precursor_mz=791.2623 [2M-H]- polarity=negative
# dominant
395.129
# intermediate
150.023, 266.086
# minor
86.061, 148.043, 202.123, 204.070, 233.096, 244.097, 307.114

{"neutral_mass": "396.1355", "formula": "C18H24N2O6S", "smiles": "O=C(O)c1ccc(CC(=O)N2CCCC(S(=O)(=O)N3CCOCC3)C2)cc1", "instrument": "Bruker timsTOF Pro 2", "collision_energy": "60 eV", "ccs": "259.6"}
